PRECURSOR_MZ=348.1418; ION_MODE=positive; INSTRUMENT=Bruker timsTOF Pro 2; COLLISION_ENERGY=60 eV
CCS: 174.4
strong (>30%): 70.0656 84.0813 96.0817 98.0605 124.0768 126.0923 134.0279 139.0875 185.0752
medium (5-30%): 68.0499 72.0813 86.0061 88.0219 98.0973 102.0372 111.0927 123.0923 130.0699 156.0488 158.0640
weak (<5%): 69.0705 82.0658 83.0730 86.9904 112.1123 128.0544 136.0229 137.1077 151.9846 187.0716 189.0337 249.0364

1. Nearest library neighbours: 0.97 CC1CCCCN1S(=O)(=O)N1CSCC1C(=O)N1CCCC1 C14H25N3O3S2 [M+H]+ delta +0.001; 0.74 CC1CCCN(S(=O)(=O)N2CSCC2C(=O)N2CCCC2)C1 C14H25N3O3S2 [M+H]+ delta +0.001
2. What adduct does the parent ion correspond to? [M+H]+
3. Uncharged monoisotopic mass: 347.1337
4. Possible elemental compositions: C11H26NO9P (0.0 ppm), C22H21NOS (+0.4 ppm), C14H25N3O3S2 (+2.3 ppm), C10H21F3N5O3P (+3.2 ppm), C11H23F2N3O5S (+5.4 ppm); 66 CHNOPSFCl formulas within 10 ppm
5. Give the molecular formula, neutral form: C14H25N3O3S2
6. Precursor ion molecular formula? C14H26N3O3S2+
7. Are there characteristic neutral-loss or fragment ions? 70.0656 = pyrrolinium (proline/pyrrolidine immonium)
8. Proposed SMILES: C1CCN(C(=O)C2CSCN2S(=O)(=O)N2CCCCCC2)C1
9. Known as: 1-{[4-(pyrrolidine-1-carbonyl)-1,3-thiazolidin-3-yl]sulfonyl}azepane
